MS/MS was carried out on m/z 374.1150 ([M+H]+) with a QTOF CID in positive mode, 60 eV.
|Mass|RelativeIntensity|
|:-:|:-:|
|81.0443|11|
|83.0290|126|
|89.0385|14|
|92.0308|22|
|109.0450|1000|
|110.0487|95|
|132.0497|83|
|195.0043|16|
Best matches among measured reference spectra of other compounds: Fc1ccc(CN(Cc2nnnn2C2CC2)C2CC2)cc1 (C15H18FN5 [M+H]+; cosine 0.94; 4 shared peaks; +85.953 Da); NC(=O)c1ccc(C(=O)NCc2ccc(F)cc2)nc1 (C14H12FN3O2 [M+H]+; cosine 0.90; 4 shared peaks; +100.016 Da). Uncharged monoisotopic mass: 373.1072. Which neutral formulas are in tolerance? C12H21ClF5NO4 (-0.5 ppm), C16H18F3N3O2S (+1.5 ppm), C13H25ClNO7P (+5.4 ppm); 120 CHNOPSFCl formulas within 10 ppm. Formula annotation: C16H18F3N3O2S. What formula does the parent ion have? C16H19F3N3O2S+. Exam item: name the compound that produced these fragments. N-(cyclopropylmethyl)-1-(2,2-difluoroethyl)-N-[(4-fluorophenyl)methyl]-1H-pyrazole-4-sulfonamide. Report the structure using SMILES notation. c1(CN(CC2CC2)S(=O)(=O)c2cnn(CC(F)F)c2)ccc(F)cc1.
